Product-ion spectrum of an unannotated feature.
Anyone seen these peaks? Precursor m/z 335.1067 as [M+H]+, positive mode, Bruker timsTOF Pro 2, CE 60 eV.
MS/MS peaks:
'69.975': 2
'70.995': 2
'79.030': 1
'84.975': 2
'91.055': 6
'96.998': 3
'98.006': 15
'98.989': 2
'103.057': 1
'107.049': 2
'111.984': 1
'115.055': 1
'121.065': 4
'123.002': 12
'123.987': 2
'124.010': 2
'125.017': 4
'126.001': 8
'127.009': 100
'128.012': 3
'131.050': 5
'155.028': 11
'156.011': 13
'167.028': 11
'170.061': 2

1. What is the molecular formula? C16H18N2O4S
2. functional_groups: amide, alcohol, methoxy, benzene ring, thiazole
3. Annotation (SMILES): COCc1nc(C(=O)N2CCOc3ccccc3C2CO)cs1
